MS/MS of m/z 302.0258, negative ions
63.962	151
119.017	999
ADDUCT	[M-H]-
FORMULA	C12H14ClNO4S
GROUPS	carboxylic acid; sulfonamide; benzene ring; aryl chloride
SMILES	O=C(O)C(NS(=O)(=O)CC1CC1)c1ccc(Cl)cc1
INSTRUMENT	Orbitrap ID-X
COLLISION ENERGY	NCE 20
